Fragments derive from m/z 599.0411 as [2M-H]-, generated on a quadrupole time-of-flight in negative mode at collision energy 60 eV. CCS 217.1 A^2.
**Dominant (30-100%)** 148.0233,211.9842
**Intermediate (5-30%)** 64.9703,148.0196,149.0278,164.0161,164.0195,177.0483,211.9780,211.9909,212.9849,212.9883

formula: C11H12N2O4S2
precursor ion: C22H23N4O8S4-
name: 2-(N-methyl-2-methyl-1,3-benzothiazole-6-sulfonamido)acetic acid
smiles: Cc1nc2ccc(S(=O)(=O)N(C)CC(=O)O)cc2s1
